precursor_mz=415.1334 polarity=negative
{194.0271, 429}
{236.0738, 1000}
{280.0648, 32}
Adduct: [M-H]-
Formula: C21H24N2O5S
Groups: amide, sulfone, methoxy, benzene ring, indole
Smiles: CCCn1cc(S(=O)(=O)CC(=O)Nc2ccc(OC)cc2OC)c2ccccc21
Instrument: Orbitrap ID-X
Collision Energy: NCE 20%
